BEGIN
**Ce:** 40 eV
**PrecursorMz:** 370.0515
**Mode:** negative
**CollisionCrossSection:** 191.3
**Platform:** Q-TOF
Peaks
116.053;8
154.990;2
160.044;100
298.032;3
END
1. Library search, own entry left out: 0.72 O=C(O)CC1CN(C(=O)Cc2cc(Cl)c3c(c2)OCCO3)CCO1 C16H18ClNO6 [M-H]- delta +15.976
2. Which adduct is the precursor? [M-H]-
3. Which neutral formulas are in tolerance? C20H12F3NOS (-1.1 ppm), C16H18ClNO5S (-1.7 ppm), C12H12Cl2FN9 (+3.0 ppm), C9H18Cl2F3N5OS (+7.2 ppm), C11H18FN3O6S2 (-9.0 ppm); 149 CHNOPSFCl formulas within 10 ppm
4. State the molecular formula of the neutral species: C16H18ClNO5S
5. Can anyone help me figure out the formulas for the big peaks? 160.044 C6H10NO2S-; 116.053 C5H10NS-
6. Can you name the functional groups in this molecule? carboxylic acid, amide, thioether, benzene ring, aryl chloride
7. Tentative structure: O=C(Cc1cc(Cl)c2c(c1)OCCO2)NC1(C(=O)O)CCSCC1
